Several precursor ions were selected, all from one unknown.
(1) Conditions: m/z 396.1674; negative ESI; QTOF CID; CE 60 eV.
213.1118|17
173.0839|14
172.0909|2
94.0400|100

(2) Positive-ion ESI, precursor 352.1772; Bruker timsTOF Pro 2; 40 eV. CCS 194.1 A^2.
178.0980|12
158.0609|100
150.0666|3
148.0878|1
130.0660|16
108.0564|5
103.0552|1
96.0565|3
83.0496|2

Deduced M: 351.1692 from 396.1674 as [M+HCOO]-, 351.1699 from 352.1772 as [M+H]+.
What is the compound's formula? C19H21N5O2. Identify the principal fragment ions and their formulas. from the [M+H]+ precursor, 178.0980 C9H12N3O+, 158.0609 C10H8NO+, 130.0660 C9H8N+, 108.0564 C5H6N3+, 96.0565 C4H6N3+. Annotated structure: Cn1ccc2ccc(C(=O)NC3CCOCC3Nc3ccncn3)cc21.
